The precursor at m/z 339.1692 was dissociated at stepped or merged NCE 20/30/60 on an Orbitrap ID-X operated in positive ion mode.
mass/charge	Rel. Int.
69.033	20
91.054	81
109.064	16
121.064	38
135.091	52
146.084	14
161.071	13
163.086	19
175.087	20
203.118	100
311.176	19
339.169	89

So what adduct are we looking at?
[M+H]+
Which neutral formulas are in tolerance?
C15H22F4N2O2 (+0.5 ppm), C17H26ClF3O (-1.5 ppm), C12H23F5N2O3 (-2.8 ppm), C10H23ClF4N6 (+3.1 ppm), C20H22N2O3 (-3.3 ppm); 22 CHNOPSFCl formulas within 5 ppm
Which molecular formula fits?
C20H22N2O3
Structural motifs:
amide; benzene ring
SMILES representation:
Cc1cccc(OCC(=O)Nc2cccc(NC(=O)C3CC3)c2C)c1
